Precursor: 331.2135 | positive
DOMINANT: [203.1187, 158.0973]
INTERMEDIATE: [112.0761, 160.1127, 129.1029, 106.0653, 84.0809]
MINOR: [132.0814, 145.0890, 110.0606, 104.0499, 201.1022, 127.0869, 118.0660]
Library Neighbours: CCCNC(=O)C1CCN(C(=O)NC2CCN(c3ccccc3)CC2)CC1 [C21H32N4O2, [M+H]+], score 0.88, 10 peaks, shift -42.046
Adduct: [M+H]+
Neutral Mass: 330.2056
Formula: C18H26N4O2
Fragments: 203.1187 C12H15N2O+; 160.1127 C11H14N+; 158.0973 C11H12N+; 129.1029 C6H13N2O+; 112.0761 C6H10NO+
Diagnostic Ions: 84.0809 = tetrahydropyridinium (piperidine type)
Groups: amide; aniline nitrogen; urea; benzene ring; piperidine; pyrrolidine
Smiles: NC(=O)C1CCN(C(=O)NCC2CCN(c3ccccc3)C2)CC1
Name: N1-[(1-phenylpyrrolidin-3-yl)methyl]piperidine-1,4-dicarboxamide
Instrument: Bruker timsTOF Pro 2
Collision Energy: 40 eV
Ccs: 175.6
